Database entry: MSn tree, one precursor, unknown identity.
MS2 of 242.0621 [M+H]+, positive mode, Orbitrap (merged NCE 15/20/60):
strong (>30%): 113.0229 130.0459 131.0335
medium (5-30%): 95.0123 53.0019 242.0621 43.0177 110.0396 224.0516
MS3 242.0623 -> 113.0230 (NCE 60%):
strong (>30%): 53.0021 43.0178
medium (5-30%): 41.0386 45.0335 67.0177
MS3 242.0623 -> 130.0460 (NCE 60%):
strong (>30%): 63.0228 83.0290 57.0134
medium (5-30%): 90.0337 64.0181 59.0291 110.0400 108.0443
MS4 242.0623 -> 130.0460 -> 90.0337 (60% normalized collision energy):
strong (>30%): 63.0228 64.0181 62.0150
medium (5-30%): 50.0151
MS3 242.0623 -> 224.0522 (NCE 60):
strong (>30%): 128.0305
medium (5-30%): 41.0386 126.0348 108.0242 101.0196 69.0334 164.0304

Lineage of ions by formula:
C11H10F2NO3+ -(C6H5F2N)-> C5H5O3+
C11H10F2NO3+ -(C5H4O3)-> C6H6F2N+ -(F2H2)-> C6H4N+
C11H10F2NO3+ -(H2O)-> C11H8F2NO2+
1. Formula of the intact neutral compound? C11H9F2NO3
2. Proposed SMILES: O=C(O)C1(C(=O)Nc2c(F)cccc2F)CC1
